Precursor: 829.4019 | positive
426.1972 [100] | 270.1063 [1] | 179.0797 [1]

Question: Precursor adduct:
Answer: [2M+Na]+
Question: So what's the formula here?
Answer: C22H27F2N3O2
Question: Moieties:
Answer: amide; urea; benzene ring; aryl fluoride
Question: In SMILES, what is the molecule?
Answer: CC(C)(C)C(NC(=O)NC(Cc1ccccc1F)Cc1ccccc1F)C(N)=O
Question: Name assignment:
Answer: (2S)-2-({[1,3-bis(2-fluorophenyl)propan-2-yl]carbamoyl}amino)-3,3-dimethylbutanamide
Question: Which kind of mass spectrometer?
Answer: Bruker timsTOF Pro 2
Question: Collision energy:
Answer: 60 eV
Question: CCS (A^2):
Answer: 275.8
